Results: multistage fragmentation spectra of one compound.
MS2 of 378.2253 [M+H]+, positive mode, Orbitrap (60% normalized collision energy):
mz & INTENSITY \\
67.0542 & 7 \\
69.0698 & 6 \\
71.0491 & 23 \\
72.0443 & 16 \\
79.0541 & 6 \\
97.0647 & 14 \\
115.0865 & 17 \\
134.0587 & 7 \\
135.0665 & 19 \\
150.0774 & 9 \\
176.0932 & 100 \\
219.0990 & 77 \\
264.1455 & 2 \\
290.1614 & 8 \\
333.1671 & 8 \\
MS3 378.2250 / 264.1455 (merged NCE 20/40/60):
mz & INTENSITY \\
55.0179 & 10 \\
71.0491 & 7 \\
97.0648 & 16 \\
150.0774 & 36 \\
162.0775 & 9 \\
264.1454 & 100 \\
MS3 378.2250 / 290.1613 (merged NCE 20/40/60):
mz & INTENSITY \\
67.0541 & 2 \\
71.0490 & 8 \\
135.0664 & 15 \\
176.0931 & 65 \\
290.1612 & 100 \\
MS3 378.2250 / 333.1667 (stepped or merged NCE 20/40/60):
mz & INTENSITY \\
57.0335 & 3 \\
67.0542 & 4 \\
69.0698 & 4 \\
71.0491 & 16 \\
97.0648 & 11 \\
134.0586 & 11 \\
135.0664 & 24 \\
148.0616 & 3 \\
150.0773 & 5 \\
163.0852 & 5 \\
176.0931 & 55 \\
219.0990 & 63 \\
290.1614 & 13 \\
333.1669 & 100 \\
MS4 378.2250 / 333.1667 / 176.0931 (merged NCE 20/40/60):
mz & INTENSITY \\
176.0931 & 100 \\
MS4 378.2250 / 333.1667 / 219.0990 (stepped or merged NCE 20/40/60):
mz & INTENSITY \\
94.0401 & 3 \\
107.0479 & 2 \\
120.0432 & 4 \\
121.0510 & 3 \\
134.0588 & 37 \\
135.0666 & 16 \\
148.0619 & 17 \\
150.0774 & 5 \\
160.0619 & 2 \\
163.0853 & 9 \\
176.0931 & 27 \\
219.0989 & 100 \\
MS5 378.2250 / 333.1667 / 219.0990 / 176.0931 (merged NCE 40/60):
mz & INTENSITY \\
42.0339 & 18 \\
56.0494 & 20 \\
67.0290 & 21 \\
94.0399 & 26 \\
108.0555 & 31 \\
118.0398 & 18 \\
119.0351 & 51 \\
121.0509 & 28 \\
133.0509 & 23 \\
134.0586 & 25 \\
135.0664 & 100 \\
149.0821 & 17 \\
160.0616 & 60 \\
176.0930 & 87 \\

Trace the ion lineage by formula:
C17H28N7O3+, minus C5H10N2O gives C12H18N5O2+
C17H28N7O3+, minus C3H8N2O gives C14H20N5O2+
C17H28N7O3+, minus C2H7N gives C15H21N6O3+, minus C7H11NO3 gives C8H10N5+
C17H28N7O3+, minus C2H7N gives C15H21N6O3+, minus C6H10O2 gives C9H11N6O+, minus CHNO gives C8H10N5+
1. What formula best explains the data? C17H27N7O3
2. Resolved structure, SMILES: CN(C)C(=O)NCCN(C)c1ncnc2c1ncn2CC(O)C1CCCO1
